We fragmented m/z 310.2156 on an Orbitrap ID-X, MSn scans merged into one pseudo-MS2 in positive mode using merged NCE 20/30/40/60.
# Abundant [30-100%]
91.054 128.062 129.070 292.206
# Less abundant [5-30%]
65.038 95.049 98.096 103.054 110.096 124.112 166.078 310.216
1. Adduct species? [M+H]+
2. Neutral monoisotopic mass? 309.2093
3. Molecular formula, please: C21H27NO
4. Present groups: alcohol, tertiary amine, benzene ring, piperidine
5. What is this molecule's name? Diphenidol
6. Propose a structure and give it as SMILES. OC(CCCN1CCCCC1)(c1ccccc1)c1ccccc1
